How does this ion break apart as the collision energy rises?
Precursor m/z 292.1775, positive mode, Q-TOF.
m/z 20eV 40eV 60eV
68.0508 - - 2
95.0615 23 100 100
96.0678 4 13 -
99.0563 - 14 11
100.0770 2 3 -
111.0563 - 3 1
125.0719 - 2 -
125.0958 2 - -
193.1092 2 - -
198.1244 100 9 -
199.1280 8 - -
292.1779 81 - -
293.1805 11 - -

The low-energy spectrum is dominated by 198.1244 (C9H16N3O2+), the high-energy spectrum by 95.0615 (C5H7N2+).
Adduct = [M+H]+
Fragments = 198.1244 C9H16N3O2+, 99.0563 C4H7N2O+, 95.0615 C5H7N2+
Formula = C14H21N5O2
Smiles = Cc1c[nH]nc1CN(C)C1COCC1Oc1cnn(C)c1
Name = (3S,4S)-N-methyl-N-[(4-methyl-1H-pyrazol-3-yl)methyl]-4-[(1-methyl-1H-pyrazol-4-yl)oxy]oxolan-3-amine
